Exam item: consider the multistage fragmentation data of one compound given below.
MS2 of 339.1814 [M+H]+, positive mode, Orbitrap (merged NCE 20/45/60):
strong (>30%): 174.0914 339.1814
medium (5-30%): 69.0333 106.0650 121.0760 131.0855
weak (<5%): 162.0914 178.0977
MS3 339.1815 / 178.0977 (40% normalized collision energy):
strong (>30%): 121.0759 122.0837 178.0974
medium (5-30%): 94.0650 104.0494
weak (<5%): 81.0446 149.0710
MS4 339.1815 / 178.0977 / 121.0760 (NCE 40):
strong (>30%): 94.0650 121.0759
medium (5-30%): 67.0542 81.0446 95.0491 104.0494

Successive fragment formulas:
C19H23N4O2+, minus C10H11NO gives C9H12N3O+, minus C2H3NO gives C7H9N2+
Composition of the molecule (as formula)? C19H22N4O2
Assigned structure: O=C(NCc1ccc(N2CCCC2=O)cc1)C1CCn2cncc2C1
